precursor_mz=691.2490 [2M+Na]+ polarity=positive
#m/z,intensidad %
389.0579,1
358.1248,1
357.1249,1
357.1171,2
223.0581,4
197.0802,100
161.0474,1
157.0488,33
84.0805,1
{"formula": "C16H14N8O", "smiles": "O=C(NCc1nncn1-c1ccccc1)Nc1nc2ccccn2n1", "instrument": "Bruker timsTOF Pro 2", "collision_energy": "60 eV", "ccs": "269.0"}
